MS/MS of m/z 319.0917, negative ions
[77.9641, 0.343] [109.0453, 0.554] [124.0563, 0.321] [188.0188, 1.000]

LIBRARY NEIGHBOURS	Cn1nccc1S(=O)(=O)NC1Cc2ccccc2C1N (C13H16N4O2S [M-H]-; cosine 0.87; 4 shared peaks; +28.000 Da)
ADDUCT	[M-H]-
FORMULA	C16H17FN2O2S
SMILES	Cc1cc(S(=O)(=O)NC2CCc3ncccc3C2)ccc1F
INSTRUMENT	Bruker timsTOF Pro 2
COLLISION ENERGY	60 eV
CCS	186.1
